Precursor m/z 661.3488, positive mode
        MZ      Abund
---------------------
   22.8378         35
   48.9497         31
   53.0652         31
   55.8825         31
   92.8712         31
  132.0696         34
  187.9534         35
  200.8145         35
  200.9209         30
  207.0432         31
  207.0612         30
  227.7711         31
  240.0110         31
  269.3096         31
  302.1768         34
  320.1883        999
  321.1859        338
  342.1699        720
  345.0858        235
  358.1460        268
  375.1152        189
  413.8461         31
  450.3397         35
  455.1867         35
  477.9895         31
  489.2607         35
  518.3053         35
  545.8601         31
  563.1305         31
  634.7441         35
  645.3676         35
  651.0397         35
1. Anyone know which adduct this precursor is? [2M+Na]+
2. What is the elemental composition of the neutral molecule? C18H25NO4
3. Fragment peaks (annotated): 302.1768 C18H24NO3+
4. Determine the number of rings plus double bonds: 7
5. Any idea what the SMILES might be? c1ccc(OCC2CCCN(C(=O)CCCCC(=O)O)C2)cc1
6. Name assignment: 6-oxo-6-[3-(phenoxymethyl)piperidin-1-yl]hexanoic acid
7. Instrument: Bruker timsTOF Pro 2
8. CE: stepped 20/40/60 eV
9. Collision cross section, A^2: 240.9
